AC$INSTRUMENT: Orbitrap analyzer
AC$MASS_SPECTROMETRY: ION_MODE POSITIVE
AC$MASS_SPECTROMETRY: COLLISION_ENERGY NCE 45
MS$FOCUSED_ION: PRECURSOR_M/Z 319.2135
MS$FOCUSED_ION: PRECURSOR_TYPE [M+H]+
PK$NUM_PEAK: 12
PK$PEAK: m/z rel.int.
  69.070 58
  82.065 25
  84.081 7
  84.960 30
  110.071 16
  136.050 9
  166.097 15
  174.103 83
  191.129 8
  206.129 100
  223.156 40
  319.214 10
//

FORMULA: C17H26N4O2
GROUPS: amide, methoxy, aniline nitrogen, pyrrolidine, pyrimidine
SMILES: C1CCC(C(=O)NCC2CC(OC)CN2c2cc(C)ncn2)C1
